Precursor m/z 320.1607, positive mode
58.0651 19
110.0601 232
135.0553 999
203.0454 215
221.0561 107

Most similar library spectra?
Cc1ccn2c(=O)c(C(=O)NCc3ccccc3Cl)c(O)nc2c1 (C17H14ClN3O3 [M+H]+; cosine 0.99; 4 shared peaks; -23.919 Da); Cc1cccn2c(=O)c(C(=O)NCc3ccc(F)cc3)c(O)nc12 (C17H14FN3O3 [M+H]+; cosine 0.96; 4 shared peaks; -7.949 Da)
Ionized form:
[M+H]+
neutral_monoisotopic_mass:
319.1532
Possible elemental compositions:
C16H21N3O4 (+0.7 ppm), C16H27ClFNS (-0.8 ppm), C9H21N9O2S (-1.5 ppm), C17H17N7 (-3.5 ppm); 17 CHNOPSFCl formulas within 5 ppm
Which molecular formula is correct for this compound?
C16H21N3O4
Which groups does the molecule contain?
amide, pyridine, pyrimidine
SMILES:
Cc1ccn2c(=O)c(C(=O)NCCCOC(C)C)c(O)nc2c1
MS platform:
Orbitrap ID-X
Energy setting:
NCE 60%
